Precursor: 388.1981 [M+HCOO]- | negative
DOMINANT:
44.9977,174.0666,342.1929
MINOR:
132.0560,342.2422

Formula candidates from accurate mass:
C13H26ClN9 (-0.2 ppm), C15H31F2NO3S (+1.8 ppm), C18H25N5O2 (-2.7 ppm), C16H24F3N5 (+4.4 ppm); 15 CHNOPSFCl formulas within 5 ppm
Candidate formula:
C18H25N5O2
Which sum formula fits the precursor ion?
C19H26N5O4-
Determine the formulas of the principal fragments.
342.1929 C18H24N5O2-; 174.0666 C9H8N3O-; 132.0560 C7H6N3-
What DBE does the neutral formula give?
9
Translate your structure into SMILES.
Cc1nc(-c2cccc(NC(=O)NCCC3CCN(C)CC3)c2)no1
Instrument:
Orbitrap ID-X
Which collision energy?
NCE 20%
